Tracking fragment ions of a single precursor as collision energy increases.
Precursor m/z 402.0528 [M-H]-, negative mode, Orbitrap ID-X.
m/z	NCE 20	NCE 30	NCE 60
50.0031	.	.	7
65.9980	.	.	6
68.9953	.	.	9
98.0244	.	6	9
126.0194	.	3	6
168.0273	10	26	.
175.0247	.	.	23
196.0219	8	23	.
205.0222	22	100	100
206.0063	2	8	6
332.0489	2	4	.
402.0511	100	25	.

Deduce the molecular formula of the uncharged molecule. C13H11F6N3O5
Inferred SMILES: CC(O)(CNC(=O)C(F)(F)F)C(=O)Nc1ccc([N+](=O)[O-])c(C(F)(F)F)c1
Putative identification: Topilutamide
